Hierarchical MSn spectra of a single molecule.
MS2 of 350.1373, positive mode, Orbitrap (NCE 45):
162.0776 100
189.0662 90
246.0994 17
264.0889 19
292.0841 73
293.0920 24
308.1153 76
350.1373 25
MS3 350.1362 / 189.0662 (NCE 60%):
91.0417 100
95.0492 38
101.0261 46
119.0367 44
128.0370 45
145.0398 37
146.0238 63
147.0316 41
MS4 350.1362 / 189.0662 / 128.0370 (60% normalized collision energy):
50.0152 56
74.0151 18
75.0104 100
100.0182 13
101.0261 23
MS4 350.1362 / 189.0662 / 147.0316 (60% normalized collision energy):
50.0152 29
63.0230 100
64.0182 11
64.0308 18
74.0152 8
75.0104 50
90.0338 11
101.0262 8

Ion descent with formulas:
C17H16N7O2+, minus C7H7N5 gives C10H9N2O2+, minus C2H5O2 gives C8H4N2+
C17H16N7O2+, minus C7H7N5 gives C10H9N2O2+, minus C2H4N gives C8H5NO2+
Which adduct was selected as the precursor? [M+H]+
Formula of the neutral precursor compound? C17H15N7O2
Elucidated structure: COc1cc2ncnc(-n3nc(-c4ccccn4)nc3N)c2cc1OC
